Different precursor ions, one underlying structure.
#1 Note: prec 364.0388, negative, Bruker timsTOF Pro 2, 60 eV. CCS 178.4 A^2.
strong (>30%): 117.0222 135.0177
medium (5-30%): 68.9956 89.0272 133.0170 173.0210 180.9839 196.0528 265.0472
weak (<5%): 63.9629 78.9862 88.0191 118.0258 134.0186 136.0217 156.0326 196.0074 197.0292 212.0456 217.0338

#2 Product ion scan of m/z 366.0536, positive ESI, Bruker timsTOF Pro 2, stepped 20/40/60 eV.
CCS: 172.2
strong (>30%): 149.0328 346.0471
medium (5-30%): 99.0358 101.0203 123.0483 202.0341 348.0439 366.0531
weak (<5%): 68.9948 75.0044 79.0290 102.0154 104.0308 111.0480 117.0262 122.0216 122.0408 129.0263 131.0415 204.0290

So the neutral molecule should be 365.0461 from 364.0388 as [M-H]-; 365.0463 from 366.0536 as [M+H]+.
Q: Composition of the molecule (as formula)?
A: C13H11F4N3O3S
Q: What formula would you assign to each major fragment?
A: from the [M+H]+ precursor, 348.0439 C13H10F4N3O2S+; 346.0471 C13H11F3N3O3S+; 129.0263 C5H3F2N2+; 117.0262 C4H3F2N2+; 99.0358 C4H4FN2+
Q: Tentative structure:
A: CS(=O)(=O)c1ccc(F)c(NC(=O)Cn2ccc(C(F)(F)F)n2)c1
